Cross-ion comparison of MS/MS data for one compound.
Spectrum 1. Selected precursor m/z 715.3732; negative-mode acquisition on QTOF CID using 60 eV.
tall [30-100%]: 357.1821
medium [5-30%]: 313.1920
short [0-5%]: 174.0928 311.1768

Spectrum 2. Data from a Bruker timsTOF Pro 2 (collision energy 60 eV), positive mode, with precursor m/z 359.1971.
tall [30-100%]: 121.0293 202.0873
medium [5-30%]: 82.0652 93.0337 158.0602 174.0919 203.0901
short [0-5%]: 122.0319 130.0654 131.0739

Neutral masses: 358.1902 from 715.3732 as [2M-H]-, 358.1898 from 359.1971 as [M+H]+.
Composition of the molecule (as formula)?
C20H26N2O4
Major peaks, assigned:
from the [2M-H]- precursor, 357.1821 C20H25N2O4-; 313.1920 C19H25N2O2-; 174.0928 C11H12NO-
Which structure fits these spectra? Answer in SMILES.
O=C(O)CCC1CCCN(C(=O)c2ccc(N3CCCCC3=O)cc2)C1
